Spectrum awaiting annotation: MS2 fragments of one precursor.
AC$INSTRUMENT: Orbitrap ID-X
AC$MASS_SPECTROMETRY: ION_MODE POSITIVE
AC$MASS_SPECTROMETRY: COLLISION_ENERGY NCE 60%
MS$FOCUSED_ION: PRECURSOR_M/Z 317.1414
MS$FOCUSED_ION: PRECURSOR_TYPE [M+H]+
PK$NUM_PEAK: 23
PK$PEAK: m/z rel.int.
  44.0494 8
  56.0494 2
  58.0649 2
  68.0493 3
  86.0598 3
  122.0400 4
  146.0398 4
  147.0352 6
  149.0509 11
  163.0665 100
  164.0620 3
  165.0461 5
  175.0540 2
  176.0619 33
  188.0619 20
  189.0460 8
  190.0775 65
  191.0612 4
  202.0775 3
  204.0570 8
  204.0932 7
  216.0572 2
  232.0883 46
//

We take [M+H]+, so the intact neutral weighs 317.1414 - 1.0073 = 316.1341 Da.
At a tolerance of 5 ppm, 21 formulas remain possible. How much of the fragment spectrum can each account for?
C16H17FN4O2 +1.8 ppm, 99%
C14H22FN2O3P -3.4 ppm, 61%
C11H18ClFN8 +4.5 ppm, 58%
Given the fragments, C16H17FN4O2 is the most plausible formula (+1.8 ppm; RDBE 10).
Here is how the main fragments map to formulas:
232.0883 C12H11FN3O+, loss of C4H7NO
190.0775 C10H9FN3+, loss of C6H9NO2
188.0619 C10H7FN3+, loss of C6H11NO2
176.0619 C9H7FN3+, loss of C7H11NO2
149.0509 C8H6FN2+, loss of C8H12N2O2
Result: N-cyclopropyl-4-(6-fluoroquinazolin-4-yl)morpholine-2-carboxamide | C16H17FN4O2 | O=C(NC1CC1)C1CN(c2ncnc3ccc(F)cc23)CCO1
